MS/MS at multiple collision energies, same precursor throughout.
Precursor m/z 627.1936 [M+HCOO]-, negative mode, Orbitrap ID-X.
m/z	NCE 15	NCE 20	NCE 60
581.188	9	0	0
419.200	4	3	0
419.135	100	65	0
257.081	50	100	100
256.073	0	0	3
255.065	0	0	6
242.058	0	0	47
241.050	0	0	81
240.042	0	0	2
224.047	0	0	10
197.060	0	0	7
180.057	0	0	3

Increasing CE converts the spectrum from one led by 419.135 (C21H23O9-) to one led by 257.081 (C15H13O4-).
{"formula": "C27H34O14", "np_class": "Shikimates and Phenylpropanoids; Stilbenoids; Monomeric stilbenes", "smiles": "COc1cc(C=Cc2cc(O)cc(OC3OC(CO)C(O)C(O)C3O)c2)ccc1OC1OC(CO)C(O)C(O)C1O", "name": "Gnetifolin K", "reported_from": "Gnetum gnemon"}
